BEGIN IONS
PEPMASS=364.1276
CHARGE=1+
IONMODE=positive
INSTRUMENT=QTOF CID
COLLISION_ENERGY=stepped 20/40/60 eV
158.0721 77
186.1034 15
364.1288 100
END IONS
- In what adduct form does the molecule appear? [M+H]+
- Which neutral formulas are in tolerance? C13H22FN5O2S2 (+1.2 ppm), C18H16F3N3O2 (+2.4 ppm), C10H21ClF3N7S (-4.6 ppm), C17H24Cl2FNO2 (+9.7 ppm); 98 CHNOPSFCl formulas within 10 ppm
- Based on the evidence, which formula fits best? C18H16F3N3O2
- Structure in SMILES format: c1cccc(OCC(O)Cn2nccc2-c2ccncc2)c1C(F)(F)F
